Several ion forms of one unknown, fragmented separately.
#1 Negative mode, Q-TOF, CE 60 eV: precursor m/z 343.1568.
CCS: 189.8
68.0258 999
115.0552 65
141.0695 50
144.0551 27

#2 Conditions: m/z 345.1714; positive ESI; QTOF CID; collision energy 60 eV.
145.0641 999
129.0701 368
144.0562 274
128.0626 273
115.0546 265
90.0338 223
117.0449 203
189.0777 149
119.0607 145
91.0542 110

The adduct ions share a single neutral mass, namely 344.1641 from 343.1568 as [M-H]-, 344.1641 from 345.1714 as [M+H]+.
FORMULA: C21H20N4O
FRAGMENTS: from the [M+H]+ precursor, 145.0641 C10H9O+, 144.0562 C8H6N3+, 129.0701 C10H9+, 128.0626 C10H8+, 115.0546 C9H7+
SMILES: O=C(NCC1CC12CCc1ccccc12)c1cccc(-n2cncn2)c1
